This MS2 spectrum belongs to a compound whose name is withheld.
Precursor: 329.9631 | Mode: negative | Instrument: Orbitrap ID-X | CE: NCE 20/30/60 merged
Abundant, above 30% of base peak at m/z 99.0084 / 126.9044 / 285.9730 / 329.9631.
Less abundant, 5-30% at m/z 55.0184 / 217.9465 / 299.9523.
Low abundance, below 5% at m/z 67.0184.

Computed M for [M-H]-: 329.9631 + 1.0073 = 330.9704
Elemental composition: C11H10INO3, -0.5 ppm, RDBE 7.
Peak-by-peak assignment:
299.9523 C10H7INO2-, loss of formaldehyde (CH2O)
285.9730 C10H9INO-, loss of carbon dioxide (CO2)
217.9465 C6H5IN-, loss of C5H4O3
126.9044 I-, loss of C11H9NO3; iodide
99.0084 C4H3O3-, loss of C7H6IN
55.0184 C3H3O-, loss of C8H6INO2
The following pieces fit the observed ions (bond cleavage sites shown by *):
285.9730 *C1CC(=O)N(c2ccc(I)cc2)C1
217.9465 *N(*)c1ccc(I)cc1
99.0084 *C(=O)CC(*)C(=O)O
Hence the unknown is O=C(O)C1CC(=O)N(c2ccc(I)cc2)C1, corresponding to C11H10INO3.
